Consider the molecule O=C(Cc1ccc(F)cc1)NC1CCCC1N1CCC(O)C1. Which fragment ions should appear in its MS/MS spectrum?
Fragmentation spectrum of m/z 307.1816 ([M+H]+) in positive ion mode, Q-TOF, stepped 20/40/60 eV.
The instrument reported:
x=67.055, y=0.06, annotation=C5H7+; x=84.081, y=0.44, annotation=C5H10N+; x=109.045, y=0.80, annotation=C7H6F+; x=154.067, y=0.49, annotation=C8H9FNO+; x=220.114, y=1.00, annotation=C13H15FNO+; x=307.182, y=0.96, annotation=C17H24FN2O2+
Collision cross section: 174.6
